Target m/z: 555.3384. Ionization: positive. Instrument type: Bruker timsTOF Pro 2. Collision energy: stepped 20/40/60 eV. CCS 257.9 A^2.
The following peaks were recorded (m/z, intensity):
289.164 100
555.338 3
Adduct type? [2M+Na]+. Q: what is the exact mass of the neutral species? 266.1743. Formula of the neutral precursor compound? C13H22N4O2. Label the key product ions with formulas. 289.164 C13H22N4NaO2+. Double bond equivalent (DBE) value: 5.
